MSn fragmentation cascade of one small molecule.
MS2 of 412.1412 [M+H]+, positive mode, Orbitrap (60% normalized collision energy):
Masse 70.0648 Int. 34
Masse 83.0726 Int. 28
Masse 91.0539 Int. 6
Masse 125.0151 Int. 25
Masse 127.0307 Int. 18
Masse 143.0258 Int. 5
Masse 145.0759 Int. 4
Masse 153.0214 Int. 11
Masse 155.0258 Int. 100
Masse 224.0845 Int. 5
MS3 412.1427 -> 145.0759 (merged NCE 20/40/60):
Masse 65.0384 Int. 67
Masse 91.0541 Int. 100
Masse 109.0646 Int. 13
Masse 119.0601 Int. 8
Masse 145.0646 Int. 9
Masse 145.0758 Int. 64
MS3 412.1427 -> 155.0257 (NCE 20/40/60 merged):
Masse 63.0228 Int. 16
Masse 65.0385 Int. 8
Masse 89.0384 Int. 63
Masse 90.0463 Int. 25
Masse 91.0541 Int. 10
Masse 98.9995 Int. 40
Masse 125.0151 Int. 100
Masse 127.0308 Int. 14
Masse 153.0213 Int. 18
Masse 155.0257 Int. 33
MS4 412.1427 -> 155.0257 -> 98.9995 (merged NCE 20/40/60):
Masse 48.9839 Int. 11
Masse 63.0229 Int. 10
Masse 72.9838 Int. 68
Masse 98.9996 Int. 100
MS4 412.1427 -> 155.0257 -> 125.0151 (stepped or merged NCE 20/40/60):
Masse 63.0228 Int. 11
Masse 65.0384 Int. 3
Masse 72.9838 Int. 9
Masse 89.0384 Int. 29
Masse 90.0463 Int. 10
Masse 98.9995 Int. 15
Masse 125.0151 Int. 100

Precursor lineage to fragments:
C22H23ClN3O3+ -(C13H14ClNO3)-> C9H9N2+
C22H23ClN3O3+ -(C14H15N3O2)-> C8H8ClO+ -(C3H4O)-> C5H4Cl+
C22H23ClN3O3+ -(C14H15N3O2)-> C8H8ClO+ -(CH2O)-> C7H6Cl+
1. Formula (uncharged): C22H22ClN3O3
2. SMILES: Cc1cccc(-c2noc(C3CCCN3C(=O)COc3ccc(Cl)cc3C)n2)c1
3. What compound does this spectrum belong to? 2-(4-CHLORO-2-METHYLPHENOXY)-1-{2-[3-(3-METHYLPHENYL)-1,2,4-OXADIAZOL-5-YL]PYRROLIDIN-1-YL}ETHAN-1-ONE
